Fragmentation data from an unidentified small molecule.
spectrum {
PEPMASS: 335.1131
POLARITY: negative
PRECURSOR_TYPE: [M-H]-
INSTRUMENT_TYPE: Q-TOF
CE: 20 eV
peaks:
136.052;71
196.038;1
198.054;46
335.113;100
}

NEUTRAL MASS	336.1198
PRECURSOR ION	C16H14F3N4O-
FORMULA	C16H15F3N4O
NAME	N-(3,5-dimethyl-1H-pyrazol-4-yl)-1-methyl-5-(trifluoromethyl)-1H-indole-2-carboxamide
SMILES	Cc1n[nH]c(C)c1NC(=O)c1cc2cc(C(F)(F)F)ccc2n1C
